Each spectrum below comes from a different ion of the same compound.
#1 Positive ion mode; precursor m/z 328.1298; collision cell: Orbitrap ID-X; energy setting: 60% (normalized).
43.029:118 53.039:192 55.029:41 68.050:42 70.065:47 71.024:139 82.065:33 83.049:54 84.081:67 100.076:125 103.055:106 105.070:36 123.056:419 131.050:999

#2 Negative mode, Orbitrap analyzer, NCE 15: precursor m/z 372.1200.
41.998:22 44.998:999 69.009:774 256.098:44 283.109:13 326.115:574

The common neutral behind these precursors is 327.1225 from 328.1298 as [M+H]+; 327.1218 from 372.1200 as [M+HCOO]-.
FORMULA: C17H17N3O4
FRAGMENTS: from the [M+H]+ precursor, 131.050 C9H7O+; 123.056 C6H7N2O+; 100.076 C5H10NO+; 71.024 C2H3N2O+; 53.039 C4H5+
SMILES: O=C(Cc1coc2ccccc12)NC1(c2ncon2)CCOCC1
